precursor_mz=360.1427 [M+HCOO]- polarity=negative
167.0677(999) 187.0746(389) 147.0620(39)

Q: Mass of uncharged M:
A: 315.1446
Q: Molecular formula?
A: C16H20F3NO2
Q: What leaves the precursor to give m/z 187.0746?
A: C7H11NO4
Q: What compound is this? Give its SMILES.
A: CC(C)(CNC(=O)C1CCOC1)c1ccc(C(F)(F)F)cc1
Q: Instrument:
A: Bruker timsTOF Pro 2
Q: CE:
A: 40 eV
Q: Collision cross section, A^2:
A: 182.7
